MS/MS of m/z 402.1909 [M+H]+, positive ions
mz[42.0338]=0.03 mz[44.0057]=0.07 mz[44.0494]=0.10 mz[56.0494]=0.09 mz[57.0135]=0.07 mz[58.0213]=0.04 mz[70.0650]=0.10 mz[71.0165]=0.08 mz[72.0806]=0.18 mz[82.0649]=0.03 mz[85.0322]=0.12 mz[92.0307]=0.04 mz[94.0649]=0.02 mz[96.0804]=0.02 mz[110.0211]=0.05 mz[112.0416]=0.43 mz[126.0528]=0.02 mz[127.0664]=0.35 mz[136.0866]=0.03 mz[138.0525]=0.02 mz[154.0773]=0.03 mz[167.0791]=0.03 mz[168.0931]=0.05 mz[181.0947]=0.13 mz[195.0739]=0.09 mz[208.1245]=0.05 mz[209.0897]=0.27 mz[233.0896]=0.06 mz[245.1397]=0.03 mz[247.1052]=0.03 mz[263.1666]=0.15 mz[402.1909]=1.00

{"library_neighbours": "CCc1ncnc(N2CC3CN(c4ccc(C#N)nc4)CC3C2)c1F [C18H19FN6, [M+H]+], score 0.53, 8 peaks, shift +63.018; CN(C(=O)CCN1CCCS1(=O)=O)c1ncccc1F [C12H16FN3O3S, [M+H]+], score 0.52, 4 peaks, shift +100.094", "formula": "C18H23F4N5O", "diagnostic_ions": "70.0650 = pyrrolinium (proline/pyrrolidine immonium)", "smiles": "Fc1c(CC)ncnc1N1CC2CN(C3CCN(CC(F)(F)F)C3=O)CC2C1", "instrument": "Orbitrap ID-X, MSn scans merged into one pseudo-MS2", "collision_energy": "merged NCE 20/40/45/60"}
